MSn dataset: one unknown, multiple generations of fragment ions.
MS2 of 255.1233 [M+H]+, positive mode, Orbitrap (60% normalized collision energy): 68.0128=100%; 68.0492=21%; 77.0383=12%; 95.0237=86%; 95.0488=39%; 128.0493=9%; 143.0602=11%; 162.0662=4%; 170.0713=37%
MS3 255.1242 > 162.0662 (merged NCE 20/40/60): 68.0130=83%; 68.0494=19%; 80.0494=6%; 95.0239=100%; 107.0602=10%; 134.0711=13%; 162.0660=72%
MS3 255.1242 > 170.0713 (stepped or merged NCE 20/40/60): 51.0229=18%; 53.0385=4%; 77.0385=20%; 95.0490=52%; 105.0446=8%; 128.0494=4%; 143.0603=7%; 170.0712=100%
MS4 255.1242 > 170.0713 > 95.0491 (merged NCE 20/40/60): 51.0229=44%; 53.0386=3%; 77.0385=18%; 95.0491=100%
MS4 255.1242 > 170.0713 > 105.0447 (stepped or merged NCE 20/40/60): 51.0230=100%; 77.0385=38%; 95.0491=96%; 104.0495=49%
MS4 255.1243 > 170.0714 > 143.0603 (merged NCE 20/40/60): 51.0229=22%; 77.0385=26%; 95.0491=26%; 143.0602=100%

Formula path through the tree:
C14H15N4O+ -(C6H7N)-> C8H8N3O+
C14H15N4O+ -(C4H7NO)-> C10H8N3+ -(C4H3N)-> C6H5N2+
C14H15N4O+ -(C4H7NO)-> C10H8N3+ -(CHN)-> C9H7N2+
Question: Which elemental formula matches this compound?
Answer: C14H14N4O
Question: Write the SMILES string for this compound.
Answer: Nc1nc(C2CC2)ncc1C(=O)Nc1ccccc1
